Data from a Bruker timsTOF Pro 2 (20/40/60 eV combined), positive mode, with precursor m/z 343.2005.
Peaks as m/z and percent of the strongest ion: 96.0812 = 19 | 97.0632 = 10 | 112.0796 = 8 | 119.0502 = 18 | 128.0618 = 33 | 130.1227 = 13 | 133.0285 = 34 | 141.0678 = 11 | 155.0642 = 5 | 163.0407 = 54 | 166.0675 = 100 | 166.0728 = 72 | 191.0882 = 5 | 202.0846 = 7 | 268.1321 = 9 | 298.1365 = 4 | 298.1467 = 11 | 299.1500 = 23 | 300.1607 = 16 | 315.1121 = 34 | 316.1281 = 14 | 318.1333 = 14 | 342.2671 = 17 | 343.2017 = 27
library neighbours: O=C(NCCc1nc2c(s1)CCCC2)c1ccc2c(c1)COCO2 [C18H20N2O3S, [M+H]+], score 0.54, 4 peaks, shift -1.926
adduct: [M+H]+
candidate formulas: C16H30F3O2P (-1.0 ppm), C17H30ClF3O (-1.5 ppm), C20H29ClF2 (+1.9 ppm), C20H26N2O3 (-3.3 ppm), C13H28F2N4O2S (+9.1 ppm); 36 CHNOPSFCl formulas within 10 ppm
formula: C20H26N2O3
fragments: 299.1500 C18H21NO3+; 166.0728 C8H10N2O2+; 128.0618 C10H8+
smiles: CN(C)C1(CNC(=O)COc2ccc3ccccc3c2)CCOCC1
